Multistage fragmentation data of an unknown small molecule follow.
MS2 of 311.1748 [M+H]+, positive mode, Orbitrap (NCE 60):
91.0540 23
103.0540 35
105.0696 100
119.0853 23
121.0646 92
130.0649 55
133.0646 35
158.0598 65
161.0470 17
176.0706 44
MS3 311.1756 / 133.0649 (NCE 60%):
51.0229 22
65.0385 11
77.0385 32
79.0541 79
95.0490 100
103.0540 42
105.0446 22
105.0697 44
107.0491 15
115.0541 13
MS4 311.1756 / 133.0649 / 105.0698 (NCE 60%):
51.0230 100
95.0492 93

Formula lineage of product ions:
C19H23N2O2+, minus C10H14N2O gives C9H9O+, minus CO gives C8H9+
formula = C19H22N2O2
smiles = C1CN(C(=O)NCCc2cccc(C)c2)Cc2cc(O)ccc21
